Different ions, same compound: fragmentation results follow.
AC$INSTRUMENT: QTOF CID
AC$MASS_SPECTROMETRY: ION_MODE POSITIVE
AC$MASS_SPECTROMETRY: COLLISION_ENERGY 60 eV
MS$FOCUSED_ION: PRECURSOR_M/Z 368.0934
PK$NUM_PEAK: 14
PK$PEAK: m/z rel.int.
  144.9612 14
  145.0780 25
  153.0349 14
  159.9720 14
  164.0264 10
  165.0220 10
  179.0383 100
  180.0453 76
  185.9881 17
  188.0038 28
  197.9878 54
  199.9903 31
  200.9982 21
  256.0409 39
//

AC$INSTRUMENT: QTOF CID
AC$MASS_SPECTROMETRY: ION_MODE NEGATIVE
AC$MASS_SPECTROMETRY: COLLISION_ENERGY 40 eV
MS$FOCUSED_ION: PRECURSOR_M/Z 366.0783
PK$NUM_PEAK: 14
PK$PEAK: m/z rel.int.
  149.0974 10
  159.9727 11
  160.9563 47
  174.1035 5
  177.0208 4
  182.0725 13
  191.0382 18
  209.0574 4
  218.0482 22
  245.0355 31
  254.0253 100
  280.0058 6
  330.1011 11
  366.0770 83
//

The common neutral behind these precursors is 367.0861 from 368.0934 as [M+H]+, 367.0856 from 366.0783 as [M-H]-.
- Assigned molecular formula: C17H19Cl2N3O2
- Label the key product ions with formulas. from the [M-H]- precursor, 330.1011 C17H17ClN3O2-, 254.0253 C11H10Cl2N3-, 218.0482 C11H9ClN3-, 191.0382 C10H8ClN2-, 182.0725 C11H8N3-
- Output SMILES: C1CC(C(=O)Nc2c(C)c(C)nn2-c2ccc(Cl)c(Cl)c2)CCO1
